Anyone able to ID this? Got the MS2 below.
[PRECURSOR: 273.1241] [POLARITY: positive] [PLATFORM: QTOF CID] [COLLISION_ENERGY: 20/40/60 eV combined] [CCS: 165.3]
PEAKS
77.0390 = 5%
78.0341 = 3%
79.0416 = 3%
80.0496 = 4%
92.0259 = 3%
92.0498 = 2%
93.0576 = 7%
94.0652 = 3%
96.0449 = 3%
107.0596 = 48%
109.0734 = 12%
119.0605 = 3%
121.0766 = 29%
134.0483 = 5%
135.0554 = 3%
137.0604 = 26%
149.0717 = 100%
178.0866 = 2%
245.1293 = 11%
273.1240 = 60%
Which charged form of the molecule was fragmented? [M+H]+. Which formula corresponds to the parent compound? C15H16N2O3. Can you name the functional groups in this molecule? amide; methoxy; benzene ring; pyridine. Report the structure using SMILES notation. COc1cccc(OCC(=O)N(C)c2cccnc2)c1.
